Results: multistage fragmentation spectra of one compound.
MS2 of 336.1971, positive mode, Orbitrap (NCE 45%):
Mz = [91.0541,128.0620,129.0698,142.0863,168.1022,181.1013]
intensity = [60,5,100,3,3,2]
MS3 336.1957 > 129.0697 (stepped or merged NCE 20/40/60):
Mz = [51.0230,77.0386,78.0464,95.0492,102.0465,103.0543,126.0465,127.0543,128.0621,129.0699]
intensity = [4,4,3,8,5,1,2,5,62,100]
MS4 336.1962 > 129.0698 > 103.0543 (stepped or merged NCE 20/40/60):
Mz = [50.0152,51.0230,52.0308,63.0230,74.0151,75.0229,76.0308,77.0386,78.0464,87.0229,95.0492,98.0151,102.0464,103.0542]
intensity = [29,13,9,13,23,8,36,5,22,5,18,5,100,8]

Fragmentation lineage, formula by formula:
C22H26NO2+ -(C12H17NO2)-> C10H9+ -(C2H2)-> C8H7+
{"adduct": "[M+H]+", "formula": "C22H25NO2", "smiles": "c1ccccc1C(=CCCN1CCCC(C(=O)O)C1)c1ccccc1"}
